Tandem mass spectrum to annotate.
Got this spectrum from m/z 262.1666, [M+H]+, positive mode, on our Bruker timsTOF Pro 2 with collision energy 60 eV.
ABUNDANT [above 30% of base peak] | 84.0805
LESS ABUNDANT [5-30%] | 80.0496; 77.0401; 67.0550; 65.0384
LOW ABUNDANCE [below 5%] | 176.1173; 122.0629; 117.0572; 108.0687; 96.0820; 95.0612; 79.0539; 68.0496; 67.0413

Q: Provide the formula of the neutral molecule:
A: C13H19N5O
Q: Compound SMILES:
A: O=C(C1CC12CC2)N1CCCCC1Cc1nn[nH]n1
Q: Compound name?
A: 1-{spiro[2.2]pentane-1-carbonyl}-2-[(2H-1,2,3,4-tetrazol-5-yl)methyl]piperidine
